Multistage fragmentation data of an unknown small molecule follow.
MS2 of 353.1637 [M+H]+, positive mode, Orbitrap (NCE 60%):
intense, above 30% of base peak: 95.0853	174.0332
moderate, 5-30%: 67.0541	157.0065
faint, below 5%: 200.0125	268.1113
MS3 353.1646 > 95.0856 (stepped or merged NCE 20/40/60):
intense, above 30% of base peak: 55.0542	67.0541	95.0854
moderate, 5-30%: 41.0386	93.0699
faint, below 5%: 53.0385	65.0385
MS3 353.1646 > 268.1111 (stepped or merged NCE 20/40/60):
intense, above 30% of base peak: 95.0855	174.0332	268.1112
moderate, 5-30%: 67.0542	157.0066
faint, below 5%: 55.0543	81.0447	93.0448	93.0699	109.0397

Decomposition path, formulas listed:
C16H25N4O3S+ -(C9H14N4O3S)-> C7H11+
C16H25N4O3S+ -(C4H7NO)-> C12H18N3O2S+
1. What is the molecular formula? C16H24N4O3S
2. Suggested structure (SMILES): CC(C)NC(=O)NS(=O)(=O)c1cnccc1NC1CC2CCC1C2
